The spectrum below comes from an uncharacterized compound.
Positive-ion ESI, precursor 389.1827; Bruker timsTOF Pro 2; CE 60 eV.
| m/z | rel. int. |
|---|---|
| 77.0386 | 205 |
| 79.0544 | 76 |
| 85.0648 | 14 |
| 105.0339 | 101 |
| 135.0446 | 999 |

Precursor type [M+H]+; M(neutral) = 389.1827 - 1.0073 = 388.1754 Da.
Mass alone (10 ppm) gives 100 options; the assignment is C19H24N4O5, error +1.9 ppm, RDBE 10.
With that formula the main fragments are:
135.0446 C8H7O2+, loss of C11H18N4O3; methylenedioxybenzyl or methoxybenzoyl
105.0339 C7H5O+, loss of C12H20N4O4
79.0544 C6H7+, loss of C13H18N4O5
77.0386 C6H5+, loss of C13H20N4O5; phenyl
Parts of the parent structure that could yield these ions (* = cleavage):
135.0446 *Cc1ccc2c(c1)OCO2
Spectrum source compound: C1CC(C)C(c2nn(CC(=O)NCc3ccc4c(c3)OCO4)c(=O)n2CC)O1, C19H24N4O5.
